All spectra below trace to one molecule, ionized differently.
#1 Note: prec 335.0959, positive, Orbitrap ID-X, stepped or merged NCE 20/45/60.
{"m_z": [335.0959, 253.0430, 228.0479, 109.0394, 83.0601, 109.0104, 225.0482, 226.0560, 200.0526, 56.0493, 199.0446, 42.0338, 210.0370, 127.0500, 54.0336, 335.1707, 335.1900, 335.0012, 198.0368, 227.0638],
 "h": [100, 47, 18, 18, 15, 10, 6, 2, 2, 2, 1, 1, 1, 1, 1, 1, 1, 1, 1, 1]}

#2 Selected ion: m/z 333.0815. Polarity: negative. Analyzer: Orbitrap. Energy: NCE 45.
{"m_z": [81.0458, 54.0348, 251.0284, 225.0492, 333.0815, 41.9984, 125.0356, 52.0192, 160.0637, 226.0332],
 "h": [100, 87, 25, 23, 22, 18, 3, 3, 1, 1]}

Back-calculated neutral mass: 334.0886 from 335.0959 as [M+H]+, 334.0888 from 333.0815 as [M-H]-.
1. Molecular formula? C18H14N4OS
2. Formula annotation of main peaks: from the [M+H]+ precursor, 253.0430 C14H9N2OS+; 225.0482 C13H9N2S+; 109.0394 C5H5N2O+; 83.0601 C4H7N2+
3. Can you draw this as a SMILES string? Cn1nccc1C(=O)Nc1ccc(-c2nc3ccccc3s2)cc1
